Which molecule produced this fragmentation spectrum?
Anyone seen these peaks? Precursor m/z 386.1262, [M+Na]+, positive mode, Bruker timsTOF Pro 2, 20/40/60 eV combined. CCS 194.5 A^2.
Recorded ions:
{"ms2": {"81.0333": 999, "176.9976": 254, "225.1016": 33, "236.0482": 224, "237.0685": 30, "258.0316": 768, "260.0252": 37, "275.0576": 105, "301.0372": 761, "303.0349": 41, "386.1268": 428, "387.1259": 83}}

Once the [M+Na]+ adduct is accounted for, M = 386.1262 - 22.9892 = 363.1370 Da.
Elemental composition C16H21N5O3S (+1.3 ppm, RDBE 9), picked from 84 formulas within 10 ppm.
Diagnostic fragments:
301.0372 C11H10N4NaO3S+, loss of C5H11N
275.0576 C10H12N4NaO2S+, loss of C6H9NO
258.0316 C10H9N3NaO2S+, loss of C6H12N2O
236.0482 C10H10N3O2S+, loss of C6H11N2NaO
81.0333 C5H5O+, loss of C11H16N5NaO2S
The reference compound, n1(Cc2ccco2)cnnc1SC(C)C(=O)NC(=O)NC1CCCC1, has the formula C16H21N5O3S.
